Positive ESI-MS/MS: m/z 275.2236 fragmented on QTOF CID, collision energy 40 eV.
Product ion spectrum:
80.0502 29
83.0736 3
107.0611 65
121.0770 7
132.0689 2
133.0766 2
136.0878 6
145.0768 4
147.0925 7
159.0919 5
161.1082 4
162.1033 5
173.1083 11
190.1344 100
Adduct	[M+H]+
Formula	C16H26N4
Smiles	Nc1cc(CN2CCCC(N3CCCCC3)C2)ccn1
Name	4-({[1,3'-bipiperidin]-1'-yl}methyl)pyridin-2-amine
